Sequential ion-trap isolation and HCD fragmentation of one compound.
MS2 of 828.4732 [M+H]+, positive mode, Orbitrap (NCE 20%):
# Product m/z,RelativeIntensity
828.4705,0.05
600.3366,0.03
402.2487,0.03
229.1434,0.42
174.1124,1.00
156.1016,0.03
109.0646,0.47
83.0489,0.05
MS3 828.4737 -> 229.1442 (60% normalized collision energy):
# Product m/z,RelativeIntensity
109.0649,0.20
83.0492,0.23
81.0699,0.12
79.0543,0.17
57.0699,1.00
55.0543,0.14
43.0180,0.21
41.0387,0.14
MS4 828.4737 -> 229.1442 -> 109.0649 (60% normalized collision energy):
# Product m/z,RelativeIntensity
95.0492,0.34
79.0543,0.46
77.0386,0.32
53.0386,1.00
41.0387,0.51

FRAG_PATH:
C42H70NO15+ -(C30H49NO11)-> C12H21O4+ -(C5H12O3)-> C7H9O+
{"formula": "C42H69NO15", "class": "Organic oxygen compounds > Organooxygen compounds > Carbohydrates and carbohydrate conjugates", "name": "josamycin", "smiles": "COC1C(OC(C)=O)CC(=O)OC(C)CC=CC=CC(O)C(C)CC(CC=O)C1OC1OC(C)C(OC2CC(C)(O)C(OC(=O)CC(C)C)C(C)O2)C(N(C)C)C1O"}
